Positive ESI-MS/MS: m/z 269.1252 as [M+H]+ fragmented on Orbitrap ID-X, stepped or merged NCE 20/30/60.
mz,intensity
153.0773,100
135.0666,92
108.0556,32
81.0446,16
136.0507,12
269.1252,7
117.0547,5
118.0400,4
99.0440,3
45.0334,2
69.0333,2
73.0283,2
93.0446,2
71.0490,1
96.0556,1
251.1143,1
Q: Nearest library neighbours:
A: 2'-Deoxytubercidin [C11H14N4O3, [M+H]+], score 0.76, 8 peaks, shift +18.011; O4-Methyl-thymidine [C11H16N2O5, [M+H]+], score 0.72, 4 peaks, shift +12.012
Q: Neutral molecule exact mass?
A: 268.1172
Q: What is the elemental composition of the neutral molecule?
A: C11H16N4O4
Q: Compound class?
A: Imidazodiazepines
Q: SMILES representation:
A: C1C(O)C(CO)OC1n1cnc2c1NC=NCC2O
Q: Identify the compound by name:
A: pentostatin
Q: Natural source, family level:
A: Streptomycetaceae
